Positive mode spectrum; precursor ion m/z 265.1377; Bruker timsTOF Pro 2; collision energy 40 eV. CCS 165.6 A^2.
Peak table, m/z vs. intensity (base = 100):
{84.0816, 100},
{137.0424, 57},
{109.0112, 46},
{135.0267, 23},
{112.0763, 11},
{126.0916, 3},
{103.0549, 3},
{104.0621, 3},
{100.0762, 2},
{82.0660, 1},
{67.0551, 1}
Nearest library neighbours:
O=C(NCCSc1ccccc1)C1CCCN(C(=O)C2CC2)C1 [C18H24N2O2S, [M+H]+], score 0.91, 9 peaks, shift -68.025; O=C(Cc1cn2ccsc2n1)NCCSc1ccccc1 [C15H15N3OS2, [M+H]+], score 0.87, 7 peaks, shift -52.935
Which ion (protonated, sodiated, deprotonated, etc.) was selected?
[M+H]+
Molecular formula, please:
C14H20N2OS
Give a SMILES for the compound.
O=C(NCCSc1ccccc1)C1CCCNC1
